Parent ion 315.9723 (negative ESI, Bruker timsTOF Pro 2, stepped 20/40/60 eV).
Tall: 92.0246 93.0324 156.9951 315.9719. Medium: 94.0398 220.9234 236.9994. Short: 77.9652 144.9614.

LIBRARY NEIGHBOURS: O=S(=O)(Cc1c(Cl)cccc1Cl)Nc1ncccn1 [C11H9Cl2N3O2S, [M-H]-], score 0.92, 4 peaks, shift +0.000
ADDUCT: [M-H]-
FORMULA: C11H9Cl2N3O2S
FRAGMENTS: 220.9234 C7H3Cl2O2S-, 94.0398 C4H4N3-, 92.0246 C4H2N3-
SMILES: O=S(=O)(Cc1ccc(Cl)cc1Cl)Nc1ncccn1
